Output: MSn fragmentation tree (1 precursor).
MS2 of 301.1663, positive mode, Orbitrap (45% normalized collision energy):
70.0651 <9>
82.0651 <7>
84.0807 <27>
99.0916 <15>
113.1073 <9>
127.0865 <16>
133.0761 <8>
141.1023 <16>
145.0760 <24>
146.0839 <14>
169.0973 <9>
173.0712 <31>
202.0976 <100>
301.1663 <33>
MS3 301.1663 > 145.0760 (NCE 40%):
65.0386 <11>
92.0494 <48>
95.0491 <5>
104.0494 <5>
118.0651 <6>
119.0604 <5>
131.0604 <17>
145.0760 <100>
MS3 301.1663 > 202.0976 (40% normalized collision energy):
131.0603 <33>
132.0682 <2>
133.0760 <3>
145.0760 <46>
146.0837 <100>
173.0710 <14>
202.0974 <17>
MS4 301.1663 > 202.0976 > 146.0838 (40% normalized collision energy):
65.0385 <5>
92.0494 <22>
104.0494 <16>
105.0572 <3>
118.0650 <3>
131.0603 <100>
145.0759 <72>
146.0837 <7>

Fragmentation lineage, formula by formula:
C16H21N4O2+ -(C7H12N2O2)-> C9H9N2+
C16H21N4O2+ -(C5H9NO)-> C11H12N3O+ -(C2H2NO)-> C9H10N2+
- Adduct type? [M+H]+
- Formula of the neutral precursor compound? C16H20N4O2
- Connectivity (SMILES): Cc1nc2ccccc2n1CC(=O)N1CC(=O)NCC1(C)C
